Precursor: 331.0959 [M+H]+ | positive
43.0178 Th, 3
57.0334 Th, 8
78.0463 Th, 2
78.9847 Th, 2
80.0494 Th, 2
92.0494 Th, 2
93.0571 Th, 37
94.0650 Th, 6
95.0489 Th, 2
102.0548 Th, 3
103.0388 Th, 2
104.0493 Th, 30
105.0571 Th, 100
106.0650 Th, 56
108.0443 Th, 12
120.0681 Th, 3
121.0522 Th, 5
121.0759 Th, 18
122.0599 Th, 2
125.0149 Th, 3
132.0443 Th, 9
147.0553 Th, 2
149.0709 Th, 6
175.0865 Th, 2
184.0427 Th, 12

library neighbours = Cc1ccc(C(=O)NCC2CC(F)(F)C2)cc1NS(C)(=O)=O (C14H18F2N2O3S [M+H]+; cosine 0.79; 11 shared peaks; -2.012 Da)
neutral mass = 330.0886
candidate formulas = C13H18N2O6S (+0.2 ppm), C11H20F2N2O3S2 (+0.9 ppm), C14H16F6S (+2.8 ppm), C12H8F2N10 (-4.6 ppm); 42 CHNOPSFCl formulas within 5 ppm
formula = C13H18N2O6S
fragments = 121.0759 C7H9N2+, 106.0650 C7H8N+, 105.0571 C7H7N+, 104.0493 C7H6N+, 93.0571 C6H7N+
smiles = COC(C)(C(=O)O)C(=O)NCc1ccccc1NS(C)(=O)=O
instrument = Orbitrap ID-X
collision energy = 60% (normalized)
